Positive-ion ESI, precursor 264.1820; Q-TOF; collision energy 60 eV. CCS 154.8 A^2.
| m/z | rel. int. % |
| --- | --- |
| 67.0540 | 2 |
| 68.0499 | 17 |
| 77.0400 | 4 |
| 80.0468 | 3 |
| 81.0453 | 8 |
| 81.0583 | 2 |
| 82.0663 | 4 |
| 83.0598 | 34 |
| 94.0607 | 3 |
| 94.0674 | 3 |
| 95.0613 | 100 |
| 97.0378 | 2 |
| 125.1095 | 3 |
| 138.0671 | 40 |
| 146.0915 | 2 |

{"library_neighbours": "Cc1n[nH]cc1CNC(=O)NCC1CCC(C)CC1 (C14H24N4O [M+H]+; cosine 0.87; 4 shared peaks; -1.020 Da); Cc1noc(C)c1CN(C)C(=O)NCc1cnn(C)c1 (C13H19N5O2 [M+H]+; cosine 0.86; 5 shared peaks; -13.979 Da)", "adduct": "[M+H]+", "candidate_formulas": "C13H21N5O (+0.4 ppm), C13H29NS2 (+2.2 ppm), C10H22FN5O2 (-3.9 ppm), C12H25NO5 (+5.5 ppm), C11H26N3O2P (-5.9 ppm); 6 CHNOPSFCl formulas within 10 ppm", "formula": "C13H21N5O", "precursor_ion": "C13H22N5O+", "groups": "tertiary amine, urea, pyrrolidine, imidazole", "smiles": "C(NC(=O)N1CC2CN(C)CC2C1)c1cncn1C"}
